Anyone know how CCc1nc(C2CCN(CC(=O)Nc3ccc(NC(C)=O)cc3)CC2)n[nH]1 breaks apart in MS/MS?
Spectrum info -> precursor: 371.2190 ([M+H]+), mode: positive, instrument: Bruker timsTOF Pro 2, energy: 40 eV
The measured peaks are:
Major, above 30% of base peak:
150.103 [C8H12N3+] 193.145 [C10H17N4+]
Moderate, 5-30%:
96.081 [C6H10N+]
Minor, below 5%:
70.066 [C4H8N+]
CCS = 199.7
